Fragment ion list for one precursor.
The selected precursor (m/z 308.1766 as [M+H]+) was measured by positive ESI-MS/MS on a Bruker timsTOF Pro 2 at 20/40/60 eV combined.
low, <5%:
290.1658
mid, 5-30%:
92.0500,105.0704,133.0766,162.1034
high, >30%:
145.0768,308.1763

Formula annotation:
C19H21N3O
What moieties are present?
amide, benzene ring, imidazole
In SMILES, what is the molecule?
CC(CC(=O)NCCc1nc2ccccc2[nH]1)c1ccccc1
